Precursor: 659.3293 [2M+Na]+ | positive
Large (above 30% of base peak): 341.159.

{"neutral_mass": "318.1692", "formula": "C16H22N4O3", "instrument": "Bruker timsTOF Pro 2", "collision_energy": "40 eV", "ccs": "239.8"}
